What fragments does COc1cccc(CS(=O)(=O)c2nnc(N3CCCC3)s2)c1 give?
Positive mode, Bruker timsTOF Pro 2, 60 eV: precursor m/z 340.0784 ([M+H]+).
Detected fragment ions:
s [over 30%] | 77.0392, 91.0548, 121.0654
m [5 to 30%] | 65.0389, 71.9907, 78.0468, 97.0766, 102.0378, 106.0417
w [up to 5%] | 114.0376, 232.0903
